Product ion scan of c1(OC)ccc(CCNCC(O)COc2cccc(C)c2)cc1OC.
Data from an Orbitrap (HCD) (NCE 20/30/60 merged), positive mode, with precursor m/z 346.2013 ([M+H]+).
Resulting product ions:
# Strong [> 30 %]
150.0675, 165.0912
# Medium [5–30 %]
105.0698, 133.0648, 134.0726, 135.0440, 346.2014
# Weak [≤ 5 %]
79.0541, 103.0541, 118.0412, 120.0569, 121.0647, 135.0804
